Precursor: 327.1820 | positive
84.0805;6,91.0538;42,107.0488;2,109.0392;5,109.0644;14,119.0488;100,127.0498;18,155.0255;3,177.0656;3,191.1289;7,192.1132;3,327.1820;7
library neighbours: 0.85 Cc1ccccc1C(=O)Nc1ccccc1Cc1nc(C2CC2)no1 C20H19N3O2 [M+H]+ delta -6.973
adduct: [M+H]+
neutral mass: 326.1743
formula: C18H22N4O2
fragments: 191.1289 C10H15N4+; 119.0488 C8H7O+; 109.0392 C5H5N2O+; 91.0538 C7H7+; 84.0805 C5H10N+
smiles: Cc1cc(C(=O)N2CCC(NC(=O)c3ccccc3C)CC2)n[nH]1
instrument: Orbitrap ID-X
collision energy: NCE 20/30/60 merged
